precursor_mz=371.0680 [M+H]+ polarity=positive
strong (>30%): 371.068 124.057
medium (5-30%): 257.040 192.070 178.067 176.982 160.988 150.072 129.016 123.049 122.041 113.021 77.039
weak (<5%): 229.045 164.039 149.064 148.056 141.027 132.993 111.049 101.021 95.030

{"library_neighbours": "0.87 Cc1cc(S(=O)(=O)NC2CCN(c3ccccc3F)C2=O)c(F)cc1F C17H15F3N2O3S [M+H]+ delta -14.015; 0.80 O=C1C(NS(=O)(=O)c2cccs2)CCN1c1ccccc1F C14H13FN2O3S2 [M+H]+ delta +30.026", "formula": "C16H13F3N2O3S", "fragments": "257.040 C10H10FN2O3S+, 176.982 C6H3F2O2S+, 77.039 C6H5+", "smiles": "O=C1C(NS(=O)(=O)c2c(F)cccc2F)CCN1c1ccccc1F", "instrument": "Bruker timsTOF Pro 2", "collision_energy": "stepped 20/40/60 eV", "ccs": "175.6"}
